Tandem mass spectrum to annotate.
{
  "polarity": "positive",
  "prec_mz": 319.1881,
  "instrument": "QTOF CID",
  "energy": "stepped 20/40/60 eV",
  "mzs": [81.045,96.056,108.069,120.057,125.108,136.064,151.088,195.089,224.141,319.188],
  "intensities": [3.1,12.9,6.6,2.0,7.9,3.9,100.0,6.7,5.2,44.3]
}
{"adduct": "[M+H]+", "formula": "C15H22N6O2", "rdbe": "8", "smiles": "COC1CC(c2ncn[nH]2)N(C(=O)c2cc(C(C)C)nn2C)C1"}
